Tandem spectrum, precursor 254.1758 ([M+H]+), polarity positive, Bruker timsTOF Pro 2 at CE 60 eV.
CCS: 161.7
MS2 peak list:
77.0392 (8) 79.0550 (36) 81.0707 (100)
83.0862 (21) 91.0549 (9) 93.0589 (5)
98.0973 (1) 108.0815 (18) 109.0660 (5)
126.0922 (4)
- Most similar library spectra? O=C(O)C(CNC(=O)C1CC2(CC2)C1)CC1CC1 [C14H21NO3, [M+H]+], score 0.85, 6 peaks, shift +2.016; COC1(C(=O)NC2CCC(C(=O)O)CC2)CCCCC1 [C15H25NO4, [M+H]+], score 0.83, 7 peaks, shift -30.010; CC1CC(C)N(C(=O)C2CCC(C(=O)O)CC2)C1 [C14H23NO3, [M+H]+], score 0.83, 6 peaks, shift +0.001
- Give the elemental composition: C14H23NO3
- Compound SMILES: O=C(O)C1CCCC(C(=O)NC2CCCCC2)C1
